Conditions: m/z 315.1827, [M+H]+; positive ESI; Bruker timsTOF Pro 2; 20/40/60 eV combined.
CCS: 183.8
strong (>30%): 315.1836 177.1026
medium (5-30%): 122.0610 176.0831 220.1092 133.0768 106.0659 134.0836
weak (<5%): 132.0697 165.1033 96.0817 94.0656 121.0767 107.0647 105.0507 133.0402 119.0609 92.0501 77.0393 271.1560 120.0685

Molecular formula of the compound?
C17H22N4O2
Annotation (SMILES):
Cc1ccc(C(=O)NCc2ccc(N3CCOCC3)nc2)n1C
